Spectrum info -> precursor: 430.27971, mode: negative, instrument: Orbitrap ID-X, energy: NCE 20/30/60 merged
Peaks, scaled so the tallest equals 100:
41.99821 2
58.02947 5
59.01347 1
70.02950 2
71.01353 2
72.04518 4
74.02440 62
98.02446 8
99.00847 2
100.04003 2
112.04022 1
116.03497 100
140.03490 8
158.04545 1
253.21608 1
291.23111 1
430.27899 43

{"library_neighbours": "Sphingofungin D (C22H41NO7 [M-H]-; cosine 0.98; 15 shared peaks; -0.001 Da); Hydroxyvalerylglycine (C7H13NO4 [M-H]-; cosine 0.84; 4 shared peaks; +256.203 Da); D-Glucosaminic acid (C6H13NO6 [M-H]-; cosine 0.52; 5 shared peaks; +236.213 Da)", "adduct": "[M-H]-", "formula": "C22H41NO7", "name": "Fumifungin", "smiles": "OC(C(N)C(=O)O)C(OC(C)=O)C(O)C=CCCCCCCC(O)CCCCCC", "reported_from": "Aspergillus fumigatus"}
